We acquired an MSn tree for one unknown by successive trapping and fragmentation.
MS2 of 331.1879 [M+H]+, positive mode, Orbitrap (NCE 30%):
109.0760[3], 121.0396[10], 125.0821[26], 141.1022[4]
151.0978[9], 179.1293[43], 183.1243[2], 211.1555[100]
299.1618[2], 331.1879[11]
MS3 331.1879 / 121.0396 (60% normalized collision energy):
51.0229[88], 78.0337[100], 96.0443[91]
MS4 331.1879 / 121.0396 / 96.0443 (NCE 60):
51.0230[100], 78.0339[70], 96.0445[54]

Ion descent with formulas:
C16H23N6O2+, minus C10H18N4O gives C6H5N2O+
- Top-ranked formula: C16H22N6O2
- Predicted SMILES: C1CC(OC)CCN1c1nnc(C(=O)Nc2ccccn2)n1CC
